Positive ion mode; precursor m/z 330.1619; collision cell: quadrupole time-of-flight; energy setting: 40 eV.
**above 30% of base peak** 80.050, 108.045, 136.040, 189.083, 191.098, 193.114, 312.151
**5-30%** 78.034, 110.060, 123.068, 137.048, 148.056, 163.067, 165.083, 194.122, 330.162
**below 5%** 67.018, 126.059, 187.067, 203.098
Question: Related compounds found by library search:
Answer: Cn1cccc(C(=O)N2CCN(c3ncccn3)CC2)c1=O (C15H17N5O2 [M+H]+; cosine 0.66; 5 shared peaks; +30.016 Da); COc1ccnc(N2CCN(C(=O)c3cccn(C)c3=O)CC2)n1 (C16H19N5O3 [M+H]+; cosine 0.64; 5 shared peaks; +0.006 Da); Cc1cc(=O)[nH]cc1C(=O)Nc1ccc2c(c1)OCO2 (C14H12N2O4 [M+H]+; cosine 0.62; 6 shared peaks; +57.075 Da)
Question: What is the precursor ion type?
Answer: [M+H]+
Question: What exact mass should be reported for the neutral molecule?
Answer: 329.1540
Question: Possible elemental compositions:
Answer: C18H20FN3O2 (+2.0 ppm), C16H25FNO3P (-3.0 ppm), C8H18F3N9O2 (+3.2 ppm), C13H18F3N7 (-9.0 ppm); 40 CHNOPSFCl formulas within 10 ppm
Question: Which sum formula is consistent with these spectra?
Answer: C18H20FN3O2
Question: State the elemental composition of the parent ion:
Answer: C18H21FN3O2+
Question: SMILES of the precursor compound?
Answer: Cn1ccc(C(=O)Nc2cc(F)ccc2N2CCCCC2)cc1=O
